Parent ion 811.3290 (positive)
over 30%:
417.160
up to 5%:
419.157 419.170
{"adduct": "[2M+Na]+", "formula": "C23H23FN2O3", "rdbe": "13", "instrument": "Bruker timsTOF Pro 2", "collision_energy": "40 eV", "ccs": "263.1"}
